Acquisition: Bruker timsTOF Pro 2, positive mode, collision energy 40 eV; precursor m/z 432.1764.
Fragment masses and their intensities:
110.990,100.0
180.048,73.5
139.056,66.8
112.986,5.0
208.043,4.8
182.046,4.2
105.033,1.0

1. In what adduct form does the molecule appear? [M+H]+
2. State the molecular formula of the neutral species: C22H26FN3O3S
3. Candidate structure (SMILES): COc1ccc(CN2CCN(C(=O)C3CCCN3C(=O)c3cccs3)CC2)cc1F
4. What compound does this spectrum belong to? 1-[(3-fluoro-4-methoxyphenyl)methyl]-4-[1-(thiophene-2-carbonyl)pyrrolidine-2-carbonyl]piperazine
